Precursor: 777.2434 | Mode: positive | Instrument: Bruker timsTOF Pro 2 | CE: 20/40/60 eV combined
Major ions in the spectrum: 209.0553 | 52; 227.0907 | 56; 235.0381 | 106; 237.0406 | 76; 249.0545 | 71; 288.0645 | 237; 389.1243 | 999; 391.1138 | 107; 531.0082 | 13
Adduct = [2M+H]+
Formula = C16H17ClN8O2
Precursor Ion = C32H35Cl2N16O4+
Fragments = 288.0645 C13H11ClN5O+; 235.0381 C10H8ClN4O+
Smiles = Cc1nc(-c2ccc(NC(=O)c3cn(CC(=O)N(C)C)nn3)cc2Cl)n[nH]1
